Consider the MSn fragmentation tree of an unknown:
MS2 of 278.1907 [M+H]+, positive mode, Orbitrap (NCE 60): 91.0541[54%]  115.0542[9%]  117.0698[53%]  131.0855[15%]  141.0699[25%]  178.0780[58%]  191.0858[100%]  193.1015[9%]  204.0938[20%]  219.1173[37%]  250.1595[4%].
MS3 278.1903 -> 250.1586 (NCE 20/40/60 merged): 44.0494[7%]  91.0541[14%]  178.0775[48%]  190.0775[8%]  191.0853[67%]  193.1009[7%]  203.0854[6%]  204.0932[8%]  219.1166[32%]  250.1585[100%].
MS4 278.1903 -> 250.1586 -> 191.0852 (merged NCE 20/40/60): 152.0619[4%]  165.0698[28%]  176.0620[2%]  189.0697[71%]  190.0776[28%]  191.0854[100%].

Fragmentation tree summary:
C20H24N+ -(C2H4)-> C18H20N+ -(C3H9N)-> C15H11+
FORMULA: C20H23N
NAME: maprotiline
SMILES: c1ccc2c(c1)C1(CCCNC)CCC2c2ccccc21
